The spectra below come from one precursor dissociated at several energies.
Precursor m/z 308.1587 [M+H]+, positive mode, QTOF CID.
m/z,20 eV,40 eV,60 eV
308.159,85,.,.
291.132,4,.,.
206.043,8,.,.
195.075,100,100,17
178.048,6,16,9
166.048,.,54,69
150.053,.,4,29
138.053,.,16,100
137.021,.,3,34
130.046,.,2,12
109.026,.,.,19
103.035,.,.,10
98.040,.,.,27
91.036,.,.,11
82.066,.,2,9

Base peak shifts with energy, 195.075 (C7H10F3N2O+) first, then 138.053 (C5H7F3N+) at the top of the ramp.
Q: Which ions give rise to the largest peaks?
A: 195.075 C7H10F3N2O+; 178.048 C7H7F3NO+; 166.048 C6H7F3NO+; 150.053 C6H7F3N+; 138.053 C5H7F3N+; 137.021 C5H4F3O+; 130.046 C6H6F2N+; 109.026 C4H4F3+
Q: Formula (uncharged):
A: C13H20F3N3O2
Q: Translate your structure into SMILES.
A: NC(=O)C1CN(CC(=O)NCC2CCC2)CC1C(F)(F)F
